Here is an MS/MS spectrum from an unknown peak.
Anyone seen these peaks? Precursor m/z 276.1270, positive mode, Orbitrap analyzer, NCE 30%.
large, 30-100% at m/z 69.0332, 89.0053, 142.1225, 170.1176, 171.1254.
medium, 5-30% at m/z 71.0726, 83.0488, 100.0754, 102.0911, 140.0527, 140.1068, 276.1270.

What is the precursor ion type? [M+H]+. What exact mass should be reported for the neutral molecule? 275.1191. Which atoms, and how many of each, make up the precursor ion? C12H22NO4S+. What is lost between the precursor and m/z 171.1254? C3H5O2S. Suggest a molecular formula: C12H21NO4S. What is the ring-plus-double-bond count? 3. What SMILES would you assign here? COC1CCN(C(=O)C(C)(C)S(=O)(=O)C2CC2)C1.
